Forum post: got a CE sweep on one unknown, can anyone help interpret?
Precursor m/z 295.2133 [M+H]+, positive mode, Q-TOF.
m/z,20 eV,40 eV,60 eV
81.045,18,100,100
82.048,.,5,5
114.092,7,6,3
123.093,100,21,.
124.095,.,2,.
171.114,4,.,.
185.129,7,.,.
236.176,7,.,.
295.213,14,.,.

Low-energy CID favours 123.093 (C7H11N2+), whereas high-energy CID favours 81.045 (C4H5N2+).
{"fragments": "123.093 C7H11N2+, 81.045 C4H5N2+", "formula": "C15H26N4O2", "name": "2-(methoxymethyl)-N-methyl-1-{[1-(propan-2-yl)-1H-pyrazol-5-yl]methyl}pyrrolidine-2-carboxamide", "smiles": "C(C)(C)n1nccc1CN1CCCC1(COC)C(=O)NC"}
